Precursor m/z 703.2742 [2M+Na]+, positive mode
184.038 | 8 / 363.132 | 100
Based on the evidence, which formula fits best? C19H20N2O4. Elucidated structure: CN(C)C(=O)c1cccc(COC(=O)c2cc3c([nH]c2=O)CCC3)c1. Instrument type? Bruker timsTOF Pro 2. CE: 40 eV. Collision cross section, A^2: 267.6.
